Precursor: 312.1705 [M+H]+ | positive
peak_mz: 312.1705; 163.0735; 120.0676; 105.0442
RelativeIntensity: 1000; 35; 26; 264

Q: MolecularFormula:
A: C18H21N3O2
Q: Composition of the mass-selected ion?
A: C18H22N3O2+
Q: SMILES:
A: CC(C)(C)c1ccccc1OCC(=O)NN=Cc1ccncc1
Q: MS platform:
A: Orbitrap ID-X
Q: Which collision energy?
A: 20% (normalized)
